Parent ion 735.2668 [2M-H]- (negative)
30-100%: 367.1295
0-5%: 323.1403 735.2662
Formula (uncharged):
C20H20N2O5
Product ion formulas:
367.1295 C20H19N2O5-; 323.1403 C19H19N2O3-
Molecular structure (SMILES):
c1c(CNC(=O)C2CC(=O)N(C)c3ccccc32)ccc(OC)c1C(=O)O
Instrument:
Bruker timsTOF Pro 2
Collision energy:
20 eV
CCS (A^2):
258.7
